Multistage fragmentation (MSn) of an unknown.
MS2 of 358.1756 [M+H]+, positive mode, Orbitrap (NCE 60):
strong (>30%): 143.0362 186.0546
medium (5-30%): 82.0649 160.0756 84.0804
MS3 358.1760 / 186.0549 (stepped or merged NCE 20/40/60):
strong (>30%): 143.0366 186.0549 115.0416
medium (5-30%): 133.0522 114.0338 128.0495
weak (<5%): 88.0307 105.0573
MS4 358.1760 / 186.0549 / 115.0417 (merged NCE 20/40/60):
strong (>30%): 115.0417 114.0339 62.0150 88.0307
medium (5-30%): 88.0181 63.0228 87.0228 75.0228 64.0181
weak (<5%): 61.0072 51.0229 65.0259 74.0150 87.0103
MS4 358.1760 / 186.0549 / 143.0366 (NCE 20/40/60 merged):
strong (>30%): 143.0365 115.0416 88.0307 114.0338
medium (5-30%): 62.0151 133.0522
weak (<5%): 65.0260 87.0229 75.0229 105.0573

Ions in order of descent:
C19H24N3O4+, minus C8H16N2O2 gives C11H8NO2+, minus C3H3O2 gives C8H5N+
C19H24N3O4+, minus C8H16N2O2 gives C11H8NO2+, minus C2H3O gives C9H5NO+
formula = C19H23N3O4
smiles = CCOC(=O)N1CCC(NC(=O)c2c(OC)cnc3ccccc23)CC1
